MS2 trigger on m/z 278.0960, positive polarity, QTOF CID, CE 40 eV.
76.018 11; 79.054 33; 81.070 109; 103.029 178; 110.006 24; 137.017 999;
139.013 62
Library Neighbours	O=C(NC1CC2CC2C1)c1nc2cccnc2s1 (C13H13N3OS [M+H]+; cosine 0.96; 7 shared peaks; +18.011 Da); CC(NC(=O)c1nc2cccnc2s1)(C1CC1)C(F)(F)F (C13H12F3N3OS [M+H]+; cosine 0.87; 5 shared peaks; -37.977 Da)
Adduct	[M+H]+
Neutral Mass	277.0885
Candidate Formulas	C13H15N3O2S (+0.8 ppm), C8H18F2NO5P (-1.2 ppm), C12H17ClFNO3 (+2.3 ppm); 31 CHNOPSFCl formulas within 10 ppm
Formula	C13H15N3O2S
Fragments	137.017 C6H5N2S+, 81.070 C6H9+, 79.054 C6H7+
Rdbe	8
Smiles	C1(O)CCC(NC(=O)c2nc3cccnc3s2)CC1
